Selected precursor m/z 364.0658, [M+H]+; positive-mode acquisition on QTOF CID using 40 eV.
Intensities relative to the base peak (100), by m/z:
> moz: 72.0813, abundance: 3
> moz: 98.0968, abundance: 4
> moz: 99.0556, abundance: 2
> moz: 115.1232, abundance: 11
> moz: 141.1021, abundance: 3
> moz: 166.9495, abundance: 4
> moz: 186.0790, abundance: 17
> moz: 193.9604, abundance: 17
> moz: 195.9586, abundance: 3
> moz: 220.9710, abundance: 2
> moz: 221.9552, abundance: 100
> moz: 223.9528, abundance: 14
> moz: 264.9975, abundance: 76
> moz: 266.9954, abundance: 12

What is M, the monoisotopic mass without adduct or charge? 363.0582
Precursor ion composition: C16H19BrN3O2+
Write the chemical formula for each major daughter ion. 264.9975 C11H10BrN2O+, 221.9552 C9H5BrNO+, 193.9604 C8H5BrN+, 186.0790 C11H10N2O+, 115.1232 C6H15N2+
Which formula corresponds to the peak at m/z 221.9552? C9H5BrNO+
Precursor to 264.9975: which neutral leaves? C5H9NO
Determine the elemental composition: C16H18BrN3O2
Double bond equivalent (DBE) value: 9
Functional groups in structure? amide, lactam, benzene ring, indole, piperazine, aryl bromide
Inferred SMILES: CCCC1C(=O)NCCN1C(=O)c1[nH]c2ccccc2c1Br
Exam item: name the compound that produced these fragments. 4-(3-bromo-1H-indole-2-carbonyl)-3-propylpiperazin-2-one
